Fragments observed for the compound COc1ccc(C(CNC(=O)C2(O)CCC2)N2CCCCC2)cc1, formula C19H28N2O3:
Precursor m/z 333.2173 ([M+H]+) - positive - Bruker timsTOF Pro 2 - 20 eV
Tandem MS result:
strong (>30%): 248.129 [C14H18NO3+] 150.092 [C9H12NO+]
medium (5-30%): 333.218 [C19H29N2O3+] 86.097 [C5H12N+]
weak (<5%): 230.119 [C14H16NO2+]
Collision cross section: 183.7
